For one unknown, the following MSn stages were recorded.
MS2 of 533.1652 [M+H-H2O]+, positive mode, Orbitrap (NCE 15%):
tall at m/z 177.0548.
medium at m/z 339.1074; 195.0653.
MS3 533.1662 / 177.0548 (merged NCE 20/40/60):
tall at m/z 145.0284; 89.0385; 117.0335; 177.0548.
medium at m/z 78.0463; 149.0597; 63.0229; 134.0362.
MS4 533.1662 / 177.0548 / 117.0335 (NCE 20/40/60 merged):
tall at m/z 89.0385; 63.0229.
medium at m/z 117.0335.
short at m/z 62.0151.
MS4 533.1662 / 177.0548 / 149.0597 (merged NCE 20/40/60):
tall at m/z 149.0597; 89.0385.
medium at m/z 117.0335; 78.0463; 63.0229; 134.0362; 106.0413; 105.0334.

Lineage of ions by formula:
C26H29O12+, minus C16H20O9 gives C10H9O3+, minus C2H4O2 gives C8H5O+
C26H29O12+, minus C16H20O9 gives C10H9O3+, minus CO gives C9H9O2+
Formula: C26H30O13
Class: Phenylpropanoids and polyketides > Cinnamic acids and derivatives > Hydroxycinnamic acids and derivatives
Smiles: C=CC1C(OC2OC(CO)C(O)C(OC(=O)C=Cc3ccc(O)c(OC)c3)C2O)OC=C2C(=O)OCCC21O
